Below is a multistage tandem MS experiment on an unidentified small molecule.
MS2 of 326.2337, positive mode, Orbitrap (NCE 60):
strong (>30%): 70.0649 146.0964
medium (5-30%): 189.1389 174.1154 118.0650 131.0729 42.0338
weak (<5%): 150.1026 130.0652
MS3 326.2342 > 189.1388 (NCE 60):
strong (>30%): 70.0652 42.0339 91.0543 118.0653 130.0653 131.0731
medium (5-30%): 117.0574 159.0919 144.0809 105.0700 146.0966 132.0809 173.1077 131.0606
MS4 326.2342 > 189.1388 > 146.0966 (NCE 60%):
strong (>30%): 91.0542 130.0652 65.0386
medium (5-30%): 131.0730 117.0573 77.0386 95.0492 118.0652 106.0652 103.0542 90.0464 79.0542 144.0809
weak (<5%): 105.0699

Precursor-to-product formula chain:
C19H28N5+ -(C7H11N3)-> C12H17N2+ -(C2H5N)-> C10H12N+
Adduct: [M+H]+
Formula: C19H27N5
Class: Diazinanes / Piperazines
Smiles: Cc1ccccc1N1CCN(CCc2nnc3n2CCCC3)CC1
Name: Dapiprazole
